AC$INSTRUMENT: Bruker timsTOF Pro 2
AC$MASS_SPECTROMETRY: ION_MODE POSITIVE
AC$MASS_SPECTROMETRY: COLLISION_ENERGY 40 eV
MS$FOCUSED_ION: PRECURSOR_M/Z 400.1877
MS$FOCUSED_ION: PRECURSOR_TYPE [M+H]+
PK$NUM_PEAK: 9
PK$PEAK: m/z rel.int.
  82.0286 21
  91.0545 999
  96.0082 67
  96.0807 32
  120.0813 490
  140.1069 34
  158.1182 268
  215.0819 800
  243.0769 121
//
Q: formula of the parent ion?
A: C21H26N3O5+
Q: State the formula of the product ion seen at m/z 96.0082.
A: C4H2NO2+
Q: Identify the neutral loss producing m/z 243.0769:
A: C8H15NO2
Q: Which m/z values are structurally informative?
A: 91.0545 = benzyl/tropylium
Q: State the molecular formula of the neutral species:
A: C21H25N3O5
Q: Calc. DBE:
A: 11
Q: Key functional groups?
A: carboxylic acid, amide, benzene ring, piperidine, pyrimidine
Q: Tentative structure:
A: O=C(O)CCC1CCCN(C(=O)Cn2c(=O)ccn(Cc3ccccc3)c2=O)C1
